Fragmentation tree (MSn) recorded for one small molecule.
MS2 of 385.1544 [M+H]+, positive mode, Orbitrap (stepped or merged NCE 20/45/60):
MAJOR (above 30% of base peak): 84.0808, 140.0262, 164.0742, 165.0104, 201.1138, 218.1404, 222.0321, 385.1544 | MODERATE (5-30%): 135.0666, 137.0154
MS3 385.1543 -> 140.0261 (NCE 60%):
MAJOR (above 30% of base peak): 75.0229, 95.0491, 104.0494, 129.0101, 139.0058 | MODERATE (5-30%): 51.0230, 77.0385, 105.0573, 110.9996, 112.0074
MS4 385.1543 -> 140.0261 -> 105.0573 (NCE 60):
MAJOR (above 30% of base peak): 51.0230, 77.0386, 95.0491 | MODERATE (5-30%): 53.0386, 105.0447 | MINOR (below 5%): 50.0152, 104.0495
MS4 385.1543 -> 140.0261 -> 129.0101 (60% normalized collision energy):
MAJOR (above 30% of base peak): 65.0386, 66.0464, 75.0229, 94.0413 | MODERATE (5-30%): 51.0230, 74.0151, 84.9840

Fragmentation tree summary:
C19H22ClN6O+ -(C12H15N5O)-> C7H7ClN+ -(Cl)-> C7H7N+
MolecularFormula: C19H21ClN6O
Known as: BTK IN-1
Structure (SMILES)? O=C(CNc1cccc(Cl)c1)NC1CCCN(c2ncnc3[nH]ccc23)C1
